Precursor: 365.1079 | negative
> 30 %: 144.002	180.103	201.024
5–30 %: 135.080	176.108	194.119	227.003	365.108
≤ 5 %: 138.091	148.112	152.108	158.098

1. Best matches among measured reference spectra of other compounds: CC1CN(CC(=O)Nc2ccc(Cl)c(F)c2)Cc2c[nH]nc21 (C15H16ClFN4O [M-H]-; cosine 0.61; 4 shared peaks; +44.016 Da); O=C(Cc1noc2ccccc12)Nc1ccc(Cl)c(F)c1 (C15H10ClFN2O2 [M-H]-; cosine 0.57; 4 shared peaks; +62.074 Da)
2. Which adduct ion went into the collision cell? [M-H]-
3. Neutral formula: C18H20ClFN2O3
4. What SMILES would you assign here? C1CCCC2(C1)CC(=O)N(CC(=O)Nc1ccc(F)c(Cl)c1)C(=O)C2
5. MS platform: Bruker timsTOF Pro 2
6. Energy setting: 40 eV
7. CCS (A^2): 186.2
